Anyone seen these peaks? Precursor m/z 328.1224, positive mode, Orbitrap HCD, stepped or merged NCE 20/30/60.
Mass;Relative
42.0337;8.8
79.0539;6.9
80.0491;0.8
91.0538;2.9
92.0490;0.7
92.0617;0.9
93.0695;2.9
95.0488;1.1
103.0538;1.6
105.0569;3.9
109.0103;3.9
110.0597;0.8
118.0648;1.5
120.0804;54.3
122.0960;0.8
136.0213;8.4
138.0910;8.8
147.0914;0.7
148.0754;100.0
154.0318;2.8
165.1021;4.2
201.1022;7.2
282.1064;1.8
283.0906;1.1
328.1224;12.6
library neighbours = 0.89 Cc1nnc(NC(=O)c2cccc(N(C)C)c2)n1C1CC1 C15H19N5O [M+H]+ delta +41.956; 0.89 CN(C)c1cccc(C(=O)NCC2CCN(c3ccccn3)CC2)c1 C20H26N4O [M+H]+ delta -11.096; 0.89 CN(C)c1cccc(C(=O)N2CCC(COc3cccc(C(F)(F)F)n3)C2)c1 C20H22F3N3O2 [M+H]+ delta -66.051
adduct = [M+H]+
formula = C16H17N5OS
groups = amide; aniline nitrogen; benzene ring; thiophene
smiles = c1c(C(=O)NCc2cn(-c3ccsc3)nn2)cccc1N(C)C
